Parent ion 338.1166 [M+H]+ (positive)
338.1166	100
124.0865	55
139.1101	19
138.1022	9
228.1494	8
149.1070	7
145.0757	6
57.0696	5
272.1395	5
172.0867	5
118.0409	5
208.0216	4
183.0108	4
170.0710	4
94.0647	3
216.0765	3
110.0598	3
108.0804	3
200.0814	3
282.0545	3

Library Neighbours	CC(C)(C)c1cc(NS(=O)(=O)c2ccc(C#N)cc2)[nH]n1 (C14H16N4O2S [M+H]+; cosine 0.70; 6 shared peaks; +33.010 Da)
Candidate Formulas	C15H19N3O4S (-0.9 ppm), C12H17F2N3O6 (+2.3 ppm), C15H17ClFN5O (-3.7 ppm), C15H22ClF2NOS (+4.3 ppm); 36 CHNOPSFCl formulas within 5 ppm
Formula	C15H19N3O4S
Fragments	183.0108 C8H7O3S+; 139.1101 C7H13N3+; 138.1022 C7H12N3+; 124.0865 C6H10N3+; 94.0647 C6H8N+; 57.0696 C4H9+
Smiles	Cc1ccc(S(=O)(=O)Nc2cc(C(C)(C)C)[nH]n2)cc1C(=O)O
Instrument	Orbitrap ID-X
Collision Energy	merged NCE 20/45/60
